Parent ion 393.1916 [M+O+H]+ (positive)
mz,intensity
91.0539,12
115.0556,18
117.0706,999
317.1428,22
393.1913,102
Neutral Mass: 376.1899
Candidate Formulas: C22H24N4O2 (-1.4 ppm), C13H30ClFN4O5 (+1.4 ppm), C15H21FN10O (+2.7 ppm), C20H23F3N4 (+5.1 ppm), C16H28F4O5 (+5.6 ppm); 68 CHNOPSFCl formulas within 10 ppm
Formula: C22H24N4O2
Fragments: 117.0706 C9H9+
Rdbe: 13
Smiles: n1c(-c2ccccn2)noc1C1(OC)CCN(CC=Cc2ccccc2)CC1
Instrument: Bruker timsTOF Pro 2
Collision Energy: 20 eV
Ccs: 202.3
